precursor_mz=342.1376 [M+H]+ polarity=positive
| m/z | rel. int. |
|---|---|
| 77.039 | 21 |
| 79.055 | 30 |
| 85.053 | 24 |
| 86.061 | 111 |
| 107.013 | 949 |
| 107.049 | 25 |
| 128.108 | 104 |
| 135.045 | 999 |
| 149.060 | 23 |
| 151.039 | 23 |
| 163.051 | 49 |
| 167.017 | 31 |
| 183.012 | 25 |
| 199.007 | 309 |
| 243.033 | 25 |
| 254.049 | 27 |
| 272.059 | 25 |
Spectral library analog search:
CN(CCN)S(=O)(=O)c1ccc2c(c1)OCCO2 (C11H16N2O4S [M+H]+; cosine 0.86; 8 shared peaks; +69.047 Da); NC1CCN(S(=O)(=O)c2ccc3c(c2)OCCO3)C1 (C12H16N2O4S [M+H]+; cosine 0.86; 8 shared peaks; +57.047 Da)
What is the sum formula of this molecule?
C16H23NO5S
The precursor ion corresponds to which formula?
C16H24NO5S+
MS2 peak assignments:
199.007 C8H7O4S+; 135.045 C8H7O2+; 107.013 C6H3O2+
Compute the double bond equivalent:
6
Inferred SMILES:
CC(C)(C)C1CN(S(=O)(=O)c2cccc3c2OCCO3)CCO1
Instrument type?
Bruker timsTOF Pro 2
CE:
40 eV
Collision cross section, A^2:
175.0
